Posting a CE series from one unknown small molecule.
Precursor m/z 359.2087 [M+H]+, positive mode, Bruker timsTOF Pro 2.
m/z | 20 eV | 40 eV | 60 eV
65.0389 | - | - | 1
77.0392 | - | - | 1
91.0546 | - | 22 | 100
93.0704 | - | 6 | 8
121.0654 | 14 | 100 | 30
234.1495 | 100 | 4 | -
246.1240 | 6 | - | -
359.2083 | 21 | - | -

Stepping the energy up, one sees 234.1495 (C14H20NO2+) lose its lead to 91.0546 (C7H7+).
Fragments: 234.1495 C14H20NO2+, 121.0654 C8H9O+, 91.0546 C7H7+
Formula: C19H26N4O3
Smiles: C1COCc2nnc(CN(Cc3ccccc3OC)CC3CCCO3)n21
Name: [(2-methoxyphenyl)methyl][(oxolan-2-yl)methyl]({5H,6H,8H-[1,2,4]triazolo[3,4-c][1,4]oxazin-3-yl}methyl)amine
